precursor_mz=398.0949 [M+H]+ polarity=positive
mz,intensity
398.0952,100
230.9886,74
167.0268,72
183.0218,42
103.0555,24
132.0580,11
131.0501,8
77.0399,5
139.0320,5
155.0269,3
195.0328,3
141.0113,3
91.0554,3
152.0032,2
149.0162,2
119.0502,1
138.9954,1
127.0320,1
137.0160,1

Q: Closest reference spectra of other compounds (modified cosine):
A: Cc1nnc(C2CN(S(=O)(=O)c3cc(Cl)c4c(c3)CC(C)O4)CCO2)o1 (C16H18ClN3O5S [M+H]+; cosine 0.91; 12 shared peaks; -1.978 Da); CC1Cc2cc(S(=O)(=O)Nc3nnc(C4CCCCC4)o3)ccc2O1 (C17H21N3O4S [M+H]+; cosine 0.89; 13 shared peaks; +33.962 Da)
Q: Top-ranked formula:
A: C17H20ClN3O4S
Q: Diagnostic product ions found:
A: 91.0554 = benzyl/tropylium, 77.0399 = phenyl
Q: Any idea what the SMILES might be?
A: CC1Cc2cc(S(=O)(=O)Nc3nnc(CC4CCCC4)o3)cc(Cl)c2O1
Q: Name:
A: 7-chloro-N-[5-(cyclopentylmethyl)-1,3,4-oxadiazol-2-yl]-2-methyl-2,3-dihydro-1-benzofuran-5-sulfonamide
Q: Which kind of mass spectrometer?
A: Bruker timsTOF Pro 2
Q: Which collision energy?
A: 20/40/60 eV combined
Q: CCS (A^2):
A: 199.4
